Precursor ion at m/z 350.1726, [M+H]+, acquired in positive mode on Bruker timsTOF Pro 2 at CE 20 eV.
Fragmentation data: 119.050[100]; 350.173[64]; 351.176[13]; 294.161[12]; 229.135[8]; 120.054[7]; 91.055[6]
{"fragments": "229.135 C14H17N2O+, 119.050 C8H7O+, 91.055 C7H7+", "formula": "C18H19N7O", "rdbe": "13", "groups": "amide, aniline nitrogen, benzene ring, pyrrolidine", "smiles": "Cc1ccccc1C(=O)N1CC2CC(Nc3ccc4nnnn4n3)C2C1"}
